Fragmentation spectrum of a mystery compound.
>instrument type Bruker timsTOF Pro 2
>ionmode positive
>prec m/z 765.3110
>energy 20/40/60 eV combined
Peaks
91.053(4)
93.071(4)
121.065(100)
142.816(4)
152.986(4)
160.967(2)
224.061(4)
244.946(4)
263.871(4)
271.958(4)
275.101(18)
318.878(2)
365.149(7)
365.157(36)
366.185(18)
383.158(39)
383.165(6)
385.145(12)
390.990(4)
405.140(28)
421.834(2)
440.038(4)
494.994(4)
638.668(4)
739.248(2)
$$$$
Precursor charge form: [2M+H]+
Which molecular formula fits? C21H22N2O5
Predicted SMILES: COc1ccc(CN2CC(C(=O)NCc3cccc(C(=O)O)c3)CC2=O)cc1
